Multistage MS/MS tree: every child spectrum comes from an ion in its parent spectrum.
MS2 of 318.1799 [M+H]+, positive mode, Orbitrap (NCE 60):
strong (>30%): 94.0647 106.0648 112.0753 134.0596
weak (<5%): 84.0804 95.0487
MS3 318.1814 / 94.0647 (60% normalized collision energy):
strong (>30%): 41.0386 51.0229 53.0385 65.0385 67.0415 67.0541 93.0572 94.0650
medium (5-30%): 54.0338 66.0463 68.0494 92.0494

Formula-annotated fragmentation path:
C17H24N3O3+, minus C11H16N2O3 gives C6H8N+
Formula: C17H23N3O3
Smiles: CN(C)C(=O)C1CC2OCCC2N1C(=O)CCc1cccnc1
